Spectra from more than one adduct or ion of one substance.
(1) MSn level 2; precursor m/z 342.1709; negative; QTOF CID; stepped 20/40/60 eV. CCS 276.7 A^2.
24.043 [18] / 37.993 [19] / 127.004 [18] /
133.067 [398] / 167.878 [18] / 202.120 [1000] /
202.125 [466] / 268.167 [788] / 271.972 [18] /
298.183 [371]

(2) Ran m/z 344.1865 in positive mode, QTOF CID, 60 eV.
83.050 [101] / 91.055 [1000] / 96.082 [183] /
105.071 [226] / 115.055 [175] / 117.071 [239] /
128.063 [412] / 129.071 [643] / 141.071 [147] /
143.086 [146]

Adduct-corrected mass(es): 343.1782 from 342.1709 as [M-H]-, 343.1792 from 344.1865 as [M+H]+.
1. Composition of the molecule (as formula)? C20H25NO4
2. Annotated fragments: from the [M+H]+ precursor, 129.071 C10H9+; 128.063 C10H8+; 117.071 C9H9+; 105.071 C8H9+; 91.055 C7H7+
3. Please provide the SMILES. O=C(O)C1(C(=O)N2CCCC(CO)(Cc3ccccc3)C2)CC=CC1
4. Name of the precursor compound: 1-[3-benzyl-3-(hydroxymethyl)piperidine-1-carbonyl]cyclopent-3-ene-1-carboxylic acid
